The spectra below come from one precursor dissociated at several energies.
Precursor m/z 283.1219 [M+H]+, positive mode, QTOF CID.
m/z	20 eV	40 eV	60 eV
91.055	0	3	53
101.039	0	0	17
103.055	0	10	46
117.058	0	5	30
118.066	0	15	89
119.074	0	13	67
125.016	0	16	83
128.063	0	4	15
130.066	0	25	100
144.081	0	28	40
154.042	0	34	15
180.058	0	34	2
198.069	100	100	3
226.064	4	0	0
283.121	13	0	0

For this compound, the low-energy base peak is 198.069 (C10H13ClNO+) and the high-energy base peak is 130.066 (C9H8N+).
FRAGMENTS: 198.069 C10H13ClNO+, 180.058 C10H11ClN+, 154.042 C8H9ClN+, 144.081 C10H10N+, 130.066 C9H8N+, 128.063 C10H8+, 125.016 C7H6Cl+, 119.074 C8H9N+
FORMULA: C14H19ClN2O2
SMILES: CCC(N)C(=O)N1CCOC(c2ccccc2Cl)C1
NAME: 2-amino-1-[2-(2-chlorophenyl)morpholin-4-yl]butan-1-one
